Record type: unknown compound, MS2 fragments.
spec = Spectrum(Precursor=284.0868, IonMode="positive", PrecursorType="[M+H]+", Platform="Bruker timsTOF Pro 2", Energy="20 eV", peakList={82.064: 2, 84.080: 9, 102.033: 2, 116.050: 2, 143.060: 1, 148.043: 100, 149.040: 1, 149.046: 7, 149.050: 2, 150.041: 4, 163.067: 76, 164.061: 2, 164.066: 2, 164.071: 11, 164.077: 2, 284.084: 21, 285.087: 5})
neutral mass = 283.0791
precursor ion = C12H15FN3O2S+
fragments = 163.067 C9H8FN2+, 148.043 C5H10NO2S+, 84.080 C5H10N+
formula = C12H14FN3O2S
rdbe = 7
groups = aniline nitrogen, nitrile, sulfonamide, benzene ring, aryl fluoride
smiles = N#Cc1ccc(NCCN2CCCS2(=O)=O)c(F)c1
